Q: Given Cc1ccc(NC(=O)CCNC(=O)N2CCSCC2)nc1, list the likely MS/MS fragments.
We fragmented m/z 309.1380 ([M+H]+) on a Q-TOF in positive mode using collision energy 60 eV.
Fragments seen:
(92.0496, 100%) = C6H6N+|(109.0763, 77%) = C6H9N2+|(130.0326, 62%) = C5H8NOS+|(87.0264, 19%) = C4H7S+|(70.0288, 18%) = C3H4NO+|(145.0767, 13%) = C9H9N2+|(121.0761, 9%) = C7H9N2+|(65.0387, 8%)|(135.0555, 7%) = C7H7N2O+|(104.0531, 5%) = C4H10NS+|(76.0220, 5%) = C2H6NS+|(102.0012, 5%) = C3H4NOS+
CCS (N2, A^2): 175.3
